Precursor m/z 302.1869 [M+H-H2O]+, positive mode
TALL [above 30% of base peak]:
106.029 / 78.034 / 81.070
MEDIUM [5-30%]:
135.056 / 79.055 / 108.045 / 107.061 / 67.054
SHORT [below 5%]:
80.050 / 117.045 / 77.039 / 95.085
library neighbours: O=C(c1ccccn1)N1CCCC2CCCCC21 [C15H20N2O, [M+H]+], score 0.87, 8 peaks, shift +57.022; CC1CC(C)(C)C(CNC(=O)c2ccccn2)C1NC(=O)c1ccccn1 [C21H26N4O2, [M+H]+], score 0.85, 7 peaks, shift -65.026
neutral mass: 319.1896
formula: C17H25N3O3
precursor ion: C17H24N3O2+
fragments: 135.056 C7H7N2O+, 106.029 C6H4NO+, 81.070 C6H9+, 79.055 C6H7+, 78.034 C5H4N+
smiles: CC(O)(CNC(=O)CNC(=O)c1cccnc1)C1CCCCC1
name: N-(2-cyclohexyl-2-hydroxypropyl)-2-[(pyridin-3-yl)formamido]acetamide
instrument: Bruker timsTOF Pro 2
collision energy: 60 eV
ccs: 177.5
